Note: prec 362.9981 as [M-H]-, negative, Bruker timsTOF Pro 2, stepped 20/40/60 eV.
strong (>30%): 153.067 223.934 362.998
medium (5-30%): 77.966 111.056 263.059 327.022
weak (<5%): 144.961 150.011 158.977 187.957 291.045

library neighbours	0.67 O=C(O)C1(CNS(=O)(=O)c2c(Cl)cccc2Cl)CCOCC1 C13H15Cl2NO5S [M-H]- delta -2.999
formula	C13H14Cl2N2O4S
precursor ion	C13H13Cl2N2O4S-
fragments	223.934 C6H4Cl2NO2S-, 153.067 C7H9N2O2-, 77.966 NO2S-
rdbe	7
groups	imide, sulfonamide, benzene ring, aryl chloride
smiles	CC(C)N1C(=O)CC(NS(=O)(=O)c2c(Cl)cccc2Cl)C1=O
name	2,6-dichloro-N-[2,5-dioxo-1-(propan-2-yl)pyrrolidin-3-yl]benzene-1-sulfonamide
